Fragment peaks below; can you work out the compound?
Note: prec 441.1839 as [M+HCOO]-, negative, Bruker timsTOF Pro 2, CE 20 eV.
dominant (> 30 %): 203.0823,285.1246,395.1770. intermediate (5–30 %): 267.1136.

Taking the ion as [M+HCOO]-, the neutral mass is 441.1839 - 44.9982 = 396.1857 Da.
Note: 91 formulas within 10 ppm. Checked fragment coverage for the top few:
C25H29ClO2 +0.2 ppm, 100%
C24H29O3P +0.7 ppm, 100%
C23H25FN2O3 +2.0 ppm, 100%
C19H24N8S +3.1 ppm, 100%
The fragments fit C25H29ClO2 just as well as C23H25FN2O3, but the true formula is C23H25FN2O3 (+2.0 ppm, RDBE 12).
Peak-by-peak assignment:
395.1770 C23H24FN2O3-, loss of formic acid from the adduct (CH2O2)
285.1246 C16H17N2O3-, loss of C8H9FO2
267.1136 C16H15N2O2-, loss of C8H11FO3
203.0823 C11H11N2O2-, loss of C13H15FO3
Verdict: N-[(1R)-1-(1-benzofuran-2-yl)ethyl]-4-[(4-fluorophenyl)methyl]-4-hydroxypiperidine-1-carboxamide, formula C23H25FN2O3, SMILES CC(NC(=O)N1CCC(O)(Cc2ccc(F)cc2)CC1)c1cc2ccccc2o1.
